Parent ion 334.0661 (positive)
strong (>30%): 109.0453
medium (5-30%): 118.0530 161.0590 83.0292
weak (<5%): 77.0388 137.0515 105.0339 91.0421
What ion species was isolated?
[M+H]+
What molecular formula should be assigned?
C15H12FN3O3S
Exercise: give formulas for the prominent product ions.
118.0530 C7H6N2+; 109.0453 C7H6F+; 77.0388 C6H5+
What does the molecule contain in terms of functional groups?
sulfonamide, benzene ring, aryl fluoride
Suggested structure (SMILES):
c1(F)cc(C)cc(S(=O)(=O)Nc2nnc(-c3ccccc3)o2)c1
Instrument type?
Bruker timsTOF Pro 2
Which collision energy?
40 eV
CCS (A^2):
176.4
